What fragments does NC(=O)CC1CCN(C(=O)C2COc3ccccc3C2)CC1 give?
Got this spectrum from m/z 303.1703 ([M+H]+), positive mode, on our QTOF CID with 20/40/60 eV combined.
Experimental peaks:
major (30-100%): 303.1710 [C17H23N2O3+],126.0920 [C7H12NO+],105.0702 [C8H9+],143.1187 [C7H15N2O+],133.0655 [C9H9O+],82.0652 [C5H8N+] | moderate (5-30%): 79.0542 [C6H7+],77.0386 [C6H5+],103.0546 [C8H7+],125.1082 [C7H13N2+],83.0493 [C5H7O+] | minor (0-5%): 115.0543 [C9H7+]
